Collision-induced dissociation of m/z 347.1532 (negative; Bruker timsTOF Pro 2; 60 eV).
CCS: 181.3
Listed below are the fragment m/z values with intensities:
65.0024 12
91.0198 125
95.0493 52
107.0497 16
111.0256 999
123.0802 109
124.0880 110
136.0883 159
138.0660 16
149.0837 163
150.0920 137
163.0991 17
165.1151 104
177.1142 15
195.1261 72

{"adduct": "[M-H]-", "formula": "C17H21FN4O3", "smiles": "CCCc1n[nH]c(C2CN(C(=O)COc3ccccc3F)CCO2)n1", "name": "2-(2-fluorophenoxy)-1-[2-(3-propyl-1H-1,2,4-triazol-5-yl)morpholin-4-yl]ethan-1-one"}
